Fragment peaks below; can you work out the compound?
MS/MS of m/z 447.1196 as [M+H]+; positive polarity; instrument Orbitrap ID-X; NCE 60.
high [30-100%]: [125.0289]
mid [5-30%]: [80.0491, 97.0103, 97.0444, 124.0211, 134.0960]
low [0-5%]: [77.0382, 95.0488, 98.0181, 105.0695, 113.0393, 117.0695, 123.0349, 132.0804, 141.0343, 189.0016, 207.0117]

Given [M+H]+, one obtains M = 447.1196 - 1.0073 = 446.1123 Da.
Formula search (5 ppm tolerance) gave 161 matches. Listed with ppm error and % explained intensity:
C19H21F3N2O5S 0.0 ppm, 100%
C17H23F5N2O2S2 +0.5 ppm, 100%
C13H23FN4O10S +1.0 ppm, 100%
C22H23FN2O3S2 -2.4 ppm, 100%
Tie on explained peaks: C22H23FN2O3S2 vs C19H21F3N2O5S. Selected C22H23FN2O3S2 at -2.4 ppm, RDBE 12.
Subformula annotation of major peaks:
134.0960 C9H12N+, loss of C13H12FNO3S2
125.0289 C6H7NS+, loss of C16H17FNO3S
124.0211 C6H6NS+, loss of C16H18FNO3S
97.0444 C6H6F+, loss of C16H18N2O3S2
97.0103 C5H5S+, loss of C17H19FN2O3S
Fragment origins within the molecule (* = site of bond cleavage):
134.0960 *N1CCc2ccccc2C1
125.0289 *NCC(*)c1cccs1
124.0211 *NCC(*)c1cccs1
97.0444 *c1ccc(F)cc1*
What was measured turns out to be COc1ccc(F)cc1S(=O)(=O)NCC(c1cccs1)N1CCc2ccccc2C1, i.e. C22H23FN2O3S2.
